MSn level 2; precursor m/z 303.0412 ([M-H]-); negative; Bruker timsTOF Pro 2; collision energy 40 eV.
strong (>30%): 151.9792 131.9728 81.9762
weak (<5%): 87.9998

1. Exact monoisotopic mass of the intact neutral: 304.0493
2. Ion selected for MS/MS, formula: C12H10F3N2O2S-
3. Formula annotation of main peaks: 151.9792 C4HF3NS-; 131.9728 C4F2NS-; 81.9762 C3NS-
4. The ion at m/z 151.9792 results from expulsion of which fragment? C8H9NO2
5. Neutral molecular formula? C12H11F3N2O2S
6. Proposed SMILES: c1sc(C(CC)NC(=O)c2ccco2)nc1C(F)(F)F
